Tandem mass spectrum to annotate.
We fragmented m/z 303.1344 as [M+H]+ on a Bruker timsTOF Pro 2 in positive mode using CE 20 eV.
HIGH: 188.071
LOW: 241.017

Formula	C16H18N2O4
Smiles	CC(=O)N1CCc2cc(C(=O)N(CC(=O)O)C3CC3)ccc21
